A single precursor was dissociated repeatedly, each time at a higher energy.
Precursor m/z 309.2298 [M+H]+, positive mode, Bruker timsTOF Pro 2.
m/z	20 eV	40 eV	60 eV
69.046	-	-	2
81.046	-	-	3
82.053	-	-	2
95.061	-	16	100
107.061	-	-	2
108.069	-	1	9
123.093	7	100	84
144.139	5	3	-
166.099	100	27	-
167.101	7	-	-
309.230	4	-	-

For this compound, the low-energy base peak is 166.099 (C8H12N3O+) and the high-energy base peak is 95.061 (C5H7N2+).
{"fragments": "166.099 C8H12N3O+; 123.093 C7H11N2+; 95.061 C5H7N2+", "formula": "C16H28N4O2", "name": "N-[1-(1-ethyl-1H-imidazol-2-yl)ethyl]-2-(propan-2-yl)-1,4-oxazepane-4-carboxamide", "smiles": "CCn1ccnc1C(C)NC(=O)N1CCCOC(C(C)C)C1"}
